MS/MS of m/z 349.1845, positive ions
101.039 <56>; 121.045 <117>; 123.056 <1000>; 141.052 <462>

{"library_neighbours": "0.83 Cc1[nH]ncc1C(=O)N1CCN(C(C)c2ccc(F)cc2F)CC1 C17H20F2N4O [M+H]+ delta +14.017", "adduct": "[M+H]+", "formula": "C18H22F2N4O", "fragments": "141.052 C8H7F2+, 123.056 C6H7N2O+, 101.039 C8H5+", "name": "1-[1-(2,4-difluorophenyl)ethyl]-4-(1,5-dimethyl-1H-pyrazole-4-carbonyl)piperazine", "smiles": "Cc1c(C(=O)N2CCN(C(C)c3ccc(F)cc3F)CC2)cnn1C", "instrument": "Bruker timsTOF Pro 2", "collision_energy": "40 eV", "ccs": "185.0"}
